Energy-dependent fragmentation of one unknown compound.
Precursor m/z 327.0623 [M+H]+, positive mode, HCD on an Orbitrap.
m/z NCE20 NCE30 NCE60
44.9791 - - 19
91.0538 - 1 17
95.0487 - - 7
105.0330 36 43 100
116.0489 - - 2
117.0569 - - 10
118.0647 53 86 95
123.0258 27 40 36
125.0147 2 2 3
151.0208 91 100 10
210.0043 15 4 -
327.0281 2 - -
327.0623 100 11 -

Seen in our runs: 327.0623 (C17H15N2OS2+) tops the low-energy scan, 105.0330 (C7H5O+) tops the high-energy scan.
Question: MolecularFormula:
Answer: C17H14N2OS2
Question: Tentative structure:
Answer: Cc1ccccc1-c1nsc(SCC(=O)c2ccccc2)n1
